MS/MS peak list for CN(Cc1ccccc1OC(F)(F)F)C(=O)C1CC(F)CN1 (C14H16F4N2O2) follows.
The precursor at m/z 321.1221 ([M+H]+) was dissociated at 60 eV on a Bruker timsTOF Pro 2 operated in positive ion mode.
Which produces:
{"peaks": [[68.0506, 18, "C4H6N+"], [83.0302, 17], [88.0566, 85, "C4H7FN+"], [89.0394, 3, "C4H6FO+"], [109.0457, 100], [175.0372, 6]]}
